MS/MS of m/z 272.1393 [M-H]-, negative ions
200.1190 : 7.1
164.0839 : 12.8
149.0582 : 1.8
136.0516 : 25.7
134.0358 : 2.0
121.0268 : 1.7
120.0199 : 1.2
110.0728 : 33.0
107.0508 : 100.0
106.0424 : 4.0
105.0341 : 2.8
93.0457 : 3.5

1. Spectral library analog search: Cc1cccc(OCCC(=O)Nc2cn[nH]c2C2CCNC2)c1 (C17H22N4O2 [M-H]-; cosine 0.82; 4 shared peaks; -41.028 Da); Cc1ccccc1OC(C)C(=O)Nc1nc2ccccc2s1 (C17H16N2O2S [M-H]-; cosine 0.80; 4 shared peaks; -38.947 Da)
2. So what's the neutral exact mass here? 273.1477
3. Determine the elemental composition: C15H19N3O2
4. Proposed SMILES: CCc1c[nH]nc1NC(=O)C(C)Oc1ccc(C)cc1
5. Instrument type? Bruker timsTOF Pro 2
6. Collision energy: 40 eV
7. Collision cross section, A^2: 169.8
